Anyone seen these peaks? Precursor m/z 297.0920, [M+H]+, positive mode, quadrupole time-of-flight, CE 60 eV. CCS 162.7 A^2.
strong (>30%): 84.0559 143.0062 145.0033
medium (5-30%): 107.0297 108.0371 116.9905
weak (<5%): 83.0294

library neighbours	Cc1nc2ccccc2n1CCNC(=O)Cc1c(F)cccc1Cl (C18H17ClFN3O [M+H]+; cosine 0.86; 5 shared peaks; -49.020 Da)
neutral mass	296.0840
formula	C13H14ClFN4O
smiles	CN(Cc1ncnn1C)C(=O)Cc1c(F)cccc1Cl
